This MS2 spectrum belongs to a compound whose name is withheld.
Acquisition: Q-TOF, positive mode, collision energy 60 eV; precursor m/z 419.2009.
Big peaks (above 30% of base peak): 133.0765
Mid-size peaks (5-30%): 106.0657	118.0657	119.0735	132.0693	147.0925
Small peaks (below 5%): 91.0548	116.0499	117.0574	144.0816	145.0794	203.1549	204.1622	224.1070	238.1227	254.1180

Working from [M+H]+: M = 419.2009 - 1.0073 = 418.1936 Da.
Formula: C22H30N2O4S, +2.4 ppm, RDBE 9 (one of 130 candidates at 10 ppm).
Interpretation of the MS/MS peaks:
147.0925 C9H11N2+, loss of C13H20O4S
144.0816 C10H10N+, loss of C12H21NO4S
133.0765 C8H9N2+, loss of C14H22O4S
132.0693 C8H8N2+, loss of C14H23O4S
119.0735 C8H9N+, loss of C14H22NO4S
118.0657 C8H8N+, loss of C14H23NO4S
116.0499 C8H6N+, loss of C14H25NO4S
106.0657 C7H8N+, loss of C15H23NO4S
91.0548 C7H7+, loss of C15H24N2O4S; benzyl/tropylium
Formula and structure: C22H30N2O4S; COc1cc(C)c(S(=O)(=O)Nc2cccc3c2CN(CCC(C)C)C3)cc1OC
